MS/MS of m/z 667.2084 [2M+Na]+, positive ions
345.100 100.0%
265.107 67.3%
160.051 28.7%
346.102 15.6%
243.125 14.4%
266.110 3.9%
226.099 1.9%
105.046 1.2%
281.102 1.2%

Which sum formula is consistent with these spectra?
C14H18N4O3S
Report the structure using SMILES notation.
CS(=O)(=O)C1(CNC(=O)c2c(C)nn3cccnc23)CCC1
MS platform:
Bruker timsTOF Pro 2
CE:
60 eV
CCS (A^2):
251.6
